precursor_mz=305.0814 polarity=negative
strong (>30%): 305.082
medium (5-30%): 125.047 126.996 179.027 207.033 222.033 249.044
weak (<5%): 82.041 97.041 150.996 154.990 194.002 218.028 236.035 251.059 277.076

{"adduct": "[M-H]-", "neutral_mass": "306.0884", "formula": "C14H15ClN4O2", "fragments": "222.033 C11H9ClNO2-, 179.027 C10H8ClO-, 126.996 C6H4ClO-", "rdbe": "9", "smiles": "C1CCOc2c(Cl)cccc2C1NC(=O)Cn1ccnn1", "instrument": "Bruker timsTOF Pro 2", "collision_energy": "20/40/60 eV combined", "ccs": "170.5"}
